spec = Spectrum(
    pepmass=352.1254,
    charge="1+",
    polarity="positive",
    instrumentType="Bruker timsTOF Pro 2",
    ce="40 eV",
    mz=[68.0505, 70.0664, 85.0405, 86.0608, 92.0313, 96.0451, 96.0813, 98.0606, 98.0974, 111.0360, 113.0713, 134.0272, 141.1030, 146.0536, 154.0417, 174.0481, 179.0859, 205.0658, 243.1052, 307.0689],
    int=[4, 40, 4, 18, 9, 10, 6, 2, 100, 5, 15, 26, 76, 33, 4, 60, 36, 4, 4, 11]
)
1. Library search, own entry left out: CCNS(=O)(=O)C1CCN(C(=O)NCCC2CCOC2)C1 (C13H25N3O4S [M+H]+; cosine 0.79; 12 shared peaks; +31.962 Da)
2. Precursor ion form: [M+H]+
3. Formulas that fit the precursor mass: C10H13F4N9O (+0.6 ppm), C12H19F2N5O3S (+1.3 ppm), C10H21F3N3O5P (+2.9 ppm), C19H23Cl2NO (+7.0 ppm); 77 CHNOPSFCl formulas within 10 ppm
4. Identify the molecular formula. C12H19F2N5O3S
5. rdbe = 5
6. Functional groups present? sulfonamide, urea, pyrrolidine, pyrazole
7. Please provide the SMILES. CCNS(=O)(=O)C1CCN(C(=O)Nc2cnn(CC(F)F)c2)C1
